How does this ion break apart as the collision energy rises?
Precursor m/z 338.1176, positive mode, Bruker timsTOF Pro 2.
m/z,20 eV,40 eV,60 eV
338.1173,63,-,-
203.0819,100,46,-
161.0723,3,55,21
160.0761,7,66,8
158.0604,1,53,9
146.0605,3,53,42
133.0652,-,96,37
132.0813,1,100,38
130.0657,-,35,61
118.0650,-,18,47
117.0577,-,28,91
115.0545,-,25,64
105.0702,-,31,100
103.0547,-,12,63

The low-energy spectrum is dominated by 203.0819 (C11H11N2O2+), the high-energy spectrum by 105.0702 (C8H9+).
Q: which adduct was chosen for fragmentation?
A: [M+H]+
Q: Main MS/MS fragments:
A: 203.0819 C11H11N2O2+, 161.0723 C9H9N2O+, 160.0761 C10H10NO+, 158.0604 C10H8NO+, 146.0605 C9H8NO+, 133.0652 C9H9O+, 132.0813 C9H10N+, 130.0657 C9H8N+
Q: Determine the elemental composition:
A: C15H19N3O4S
Q: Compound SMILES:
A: C1CCCN1S(=O)(=O)Nc1ccc(C2CC(=O)NC(=O)C2)cc1
